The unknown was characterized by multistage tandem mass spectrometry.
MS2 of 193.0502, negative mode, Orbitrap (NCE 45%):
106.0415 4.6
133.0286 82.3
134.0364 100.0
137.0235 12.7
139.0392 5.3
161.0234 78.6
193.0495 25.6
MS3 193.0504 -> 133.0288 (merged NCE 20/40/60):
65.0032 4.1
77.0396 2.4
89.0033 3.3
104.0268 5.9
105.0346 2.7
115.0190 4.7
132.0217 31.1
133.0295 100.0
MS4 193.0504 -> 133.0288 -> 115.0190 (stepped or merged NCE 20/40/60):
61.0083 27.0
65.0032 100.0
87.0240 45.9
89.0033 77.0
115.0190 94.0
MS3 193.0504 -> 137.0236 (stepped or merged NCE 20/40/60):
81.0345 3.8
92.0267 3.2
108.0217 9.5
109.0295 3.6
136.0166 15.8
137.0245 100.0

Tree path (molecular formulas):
C10H9O4- -(C2H4O2)-> C8H5O2- -(H2O)-> C8H3O-
C10H9O4- -(C3H4O)-> C7H5O3-
1. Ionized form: [M-H]-
2. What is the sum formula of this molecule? C10H10O4
3. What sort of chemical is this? Phenylpropanoids and polyketides > Cinnamic acids and derivatives
4. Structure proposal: COC(=O)C=Cc1ccc(O)c(O)c1
5. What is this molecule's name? Methyl caffeate
6. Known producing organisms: Actaea racemosa, Phellodendron chinense and 21 more
